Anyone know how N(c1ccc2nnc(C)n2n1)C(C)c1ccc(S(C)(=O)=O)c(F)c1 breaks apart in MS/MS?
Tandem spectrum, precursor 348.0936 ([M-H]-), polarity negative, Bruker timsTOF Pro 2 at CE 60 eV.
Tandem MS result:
78.9869 96 CH3O2S-
89.0406 281
94.0220 89 C6H3F-
105.0337 75
106.0411 273
133.0517 999 C6H5N4-
166.0421 601
254.0828 98 C13H9FN5-
CCS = 181.5
